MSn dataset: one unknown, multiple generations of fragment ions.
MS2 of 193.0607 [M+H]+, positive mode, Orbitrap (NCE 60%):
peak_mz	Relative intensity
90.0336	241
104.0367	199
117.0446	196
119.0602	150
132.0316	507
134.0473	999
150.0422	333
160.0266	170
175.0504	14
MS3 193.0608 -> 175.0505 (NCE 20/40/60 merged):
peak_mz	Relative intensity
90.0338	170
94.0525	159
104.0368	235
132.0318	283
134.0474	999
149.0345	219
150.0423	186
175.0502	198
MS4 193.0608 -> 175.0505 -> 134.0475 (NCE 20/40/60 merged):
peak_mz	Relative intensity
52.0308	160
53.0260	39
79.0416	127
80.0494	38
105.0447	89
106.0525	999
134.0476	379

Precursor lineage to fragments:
C9H9N2O3+ -(H2O)-> C9H7N2O2+ -(C2HO)-> C7H6N2O+
FORMULA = C9H8N2O3
SMILES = COc1ccn2ccnc2c1C(=O)O
NAME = 7-METHOXYIMIDAZO[1,2-A]PYRIDINE-8-CARBOXYLIC ACID
